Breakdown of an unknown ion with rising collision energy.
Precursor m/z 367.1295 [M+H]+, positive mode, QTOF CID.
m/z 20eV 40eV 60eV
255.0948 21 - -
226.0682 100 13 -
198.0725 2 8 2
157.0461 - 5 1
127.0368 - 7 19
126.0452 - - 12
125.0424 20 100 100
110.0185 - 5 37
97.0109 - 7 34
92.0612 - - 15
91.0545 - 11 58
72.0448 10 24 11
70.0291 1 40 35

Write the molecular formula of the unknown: C18H20F2N2O2S
Structure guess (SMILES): CCc1ccc(CNC(=O)N2CCOC(c3ccc(F)cc3F)C2)s1
